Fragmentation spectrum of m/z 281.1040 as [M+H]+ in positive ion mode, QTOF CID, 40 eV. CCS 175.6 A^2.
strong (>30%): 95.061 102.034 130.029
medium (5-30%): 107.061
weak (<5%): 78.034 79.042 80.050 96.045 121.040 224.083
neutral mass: 280.0960
precursor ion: C15H13N4O2+
fragments: 130.029 C8H4NO+, 121.040 C6H5N2O+, 107.061 C6H7N2+, 102.034 C7H4N+, 95.061 C5H7N2+
formula: C15H12N4O2
rdbe: 12
groups: amide; nitrile; benzene ring; pyridine
name: 2-[(4-cyanophenyl)formamido]-N-(pyridin-3-yl)acetamide
smiles: N#Cc1ccc(C(=O)NCC(=O)Nc2cccnc2)cc1
